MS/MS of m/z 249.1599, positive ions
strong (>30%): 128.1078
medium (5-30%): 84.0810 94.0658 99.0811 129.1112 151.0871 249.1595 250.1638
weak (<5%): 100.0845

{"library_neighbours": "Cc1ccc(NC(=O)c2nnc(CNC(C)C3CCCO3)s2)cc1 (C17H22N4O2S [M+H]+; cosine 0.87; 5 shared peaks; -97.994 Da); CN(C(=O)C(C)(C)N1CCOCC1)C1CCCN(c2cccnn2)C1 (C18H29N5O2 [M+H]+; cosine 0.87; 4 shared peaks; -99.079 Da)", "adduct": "[M+H]+", "neutral_mass": "248.1525", "formula": "C14H20N2O2", "fragments": "128.1078 C7H14NO+; 99.0811 C6H11O+; 84.0810 C5H10N+", "smiles": "CC(NCC(=O)Nc1ccccc1)C1CCCO1", "instrument": "Bruker timsTOF Pro 2", "collision_energy": "20 eV", "ccs": "161.0"}
